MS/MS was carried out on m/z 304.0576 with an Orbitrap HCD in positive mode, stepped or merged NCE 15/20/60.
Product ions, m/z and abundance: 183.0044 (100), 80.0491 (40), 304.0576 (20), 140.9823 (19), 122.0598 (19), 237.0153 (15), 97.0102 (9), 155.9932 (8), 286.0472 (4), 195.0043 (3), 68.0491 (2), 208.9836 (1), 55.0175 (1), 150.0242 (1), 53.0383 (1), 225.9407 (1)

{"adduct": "[M+H]+", "formula": "C14H13N3OS2", "smiles": "N(C(=O)CCn1cccc1)c1nc(-c2cccs2)cs1"}
